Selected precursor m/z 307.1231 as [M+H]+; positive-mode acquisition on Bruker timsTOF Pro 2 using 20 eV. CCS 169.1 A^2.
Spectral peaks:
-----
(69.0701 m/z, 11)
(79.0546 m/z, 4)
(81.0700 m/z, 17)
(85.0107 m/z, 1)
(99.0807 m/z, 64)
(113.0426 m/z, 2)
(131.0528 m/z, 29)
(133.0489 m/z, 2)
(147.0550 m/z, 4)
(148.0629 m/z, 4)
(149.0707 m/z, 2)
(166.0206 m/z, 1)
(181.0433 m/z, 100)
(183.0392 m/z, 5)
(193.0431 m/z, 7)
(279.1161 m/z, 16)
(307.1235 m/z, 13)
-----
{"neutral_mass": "306.1150", "precursor_ion": "C14H19N4O2S+", "formula": "C14H18N4O2S", "rdbe": "8", "smiles": "COc1ccc(-n2nnnc2SCC2CCOCC2)cc1", "name": "1-(4-methoxyphenyl)-5-{[(oxan-4-yl)methyl]sulfanyl}-1H-1,2,3,4-tetrazole"}
